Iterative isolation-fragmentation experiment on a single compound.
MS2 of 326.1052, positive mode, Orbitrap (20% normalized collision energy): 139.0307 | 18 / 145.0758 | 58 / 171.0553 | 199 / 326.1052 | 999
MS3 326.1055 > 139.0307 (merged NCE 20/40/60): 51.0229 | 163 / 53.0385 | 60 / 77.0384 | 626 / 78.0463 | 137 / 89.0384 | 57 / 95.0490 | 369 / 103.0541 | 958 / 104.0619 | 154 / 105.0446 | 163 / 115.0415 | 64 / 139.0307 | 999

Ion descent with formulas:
C18H17ClN3O+ -(C10H9N3O)-> C8H8Cl+
{"adduct": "[M+H]+", "formula": "C18H16ClN3O", "smiles": "O=C(NCCc1ccc(Cl)cc1)c1cccn1-c1cccnc1", "name": "N-[2-(4-CHLOROPHENYL)ETHYL]-1-(PYRIDIN-3-YL)-1H-PYRROLE-2-CARBOXAMIDE"}
